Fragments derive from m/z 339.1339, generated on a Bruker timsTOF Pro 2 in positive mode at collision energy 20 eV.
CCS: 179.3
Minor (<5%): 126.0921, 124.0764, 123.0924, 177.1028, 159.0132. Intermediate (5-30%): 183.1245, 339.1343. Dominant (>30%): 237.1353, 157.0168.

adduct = [M+H]+
candidate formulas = C9H22ClF3N6S (-0.3 ppm), C11H22N4O6S (+1.8 ppm), C14H19ClN6O2 (+2.4 ppm), C13H20F2N2O6 (-6.9 ppm); 72 CHNOPSFCl formulas within 10 ppm
formula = C14H19ClN6O2
fragments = 237.1353 C11H17N4O2+, 183.1245 C8H15N4O+, 157.0168 C6H6ClN2O+, 126.0921 C7H12NO+
groups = amide; methoxy; pyrrolidine; pyrazole; aryl chloride
smiles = COC1CN(C(=O)CCn2cc(Cl)cn2)CC1c1cn(C)nn1
